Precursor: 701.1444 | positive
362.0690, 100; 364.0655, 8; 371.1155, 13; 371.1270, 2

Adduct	[2M+Na]+
Neutral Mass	339.0790
Formula	C16H13N5O2S
Instrument	Bruker timsTOF Pro 2
Collision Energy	20 eV
Ccs	252.3
